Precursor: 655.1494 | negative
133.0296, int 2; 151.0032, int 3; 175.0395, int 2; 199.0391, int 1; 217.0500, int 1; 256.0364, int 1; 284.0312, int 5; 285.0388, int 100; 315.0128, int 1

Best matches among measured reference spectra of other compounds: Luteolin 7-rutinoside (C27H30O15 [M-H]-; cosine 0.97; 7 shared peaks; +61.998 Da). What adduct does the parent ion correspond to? [M+HCOO]-. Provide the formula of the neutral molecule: C27H30O16. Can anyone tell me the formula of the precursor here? C28H31O18-. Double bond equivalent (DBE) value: 13. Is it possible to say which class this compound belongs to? Flavonoid glycosides. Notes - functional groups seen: phenol, alcohol, glycoside, benzene ring. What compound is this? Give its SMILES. O=c1cc(-c2ccc(OC3OC(CO)C(O)C(O)C3O)c(OC3OC(CO)C(O)C(O)C3O)c2)oc2cc(O)cc(O)c12. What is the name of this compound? Luteolin 3',4'-di-O-beta-D-glucopyranoside. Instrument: Orbitrap ID-X. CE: 60% (normalized).
